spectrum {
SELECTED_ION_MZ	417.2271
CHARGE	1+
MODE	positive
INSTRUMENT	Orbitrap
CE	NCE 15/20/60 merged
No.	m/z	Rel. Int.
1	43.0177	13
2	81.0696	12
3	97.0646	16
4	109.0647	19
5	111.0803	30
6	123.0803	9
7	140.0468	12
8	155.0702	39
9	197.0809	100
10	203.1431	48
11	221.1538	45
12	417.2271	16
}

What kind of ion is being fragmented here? [M+H-H2O]+. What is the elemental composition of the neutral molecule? C24H34O7. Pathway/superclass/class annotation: Polyketides > Linear polyketides > Open-chain polyketides. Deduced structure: COc1c(C)c(C(C)(O)C(O)C(C)=CC(C)=CC2(C)OC(C)C3(C)OC23)oc(=O)c1C. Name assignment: Verrucosidinol. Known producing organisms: Penicillium aurantiogriseum.
